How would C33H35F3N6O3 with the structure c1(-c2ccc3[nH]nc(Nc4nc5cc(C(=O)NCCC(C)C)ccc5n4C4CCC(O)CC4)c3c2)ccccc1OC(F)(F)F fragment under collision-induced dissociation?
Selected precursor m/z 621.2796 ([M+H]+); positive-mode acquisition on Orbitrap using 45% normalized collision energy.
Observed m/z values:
# >30%
410.1228 [C21H15F3N5O+], 523.2067 [C27H26F3N6O2+]
# 5-30%
81.0696 [C6H9+], 232.0588
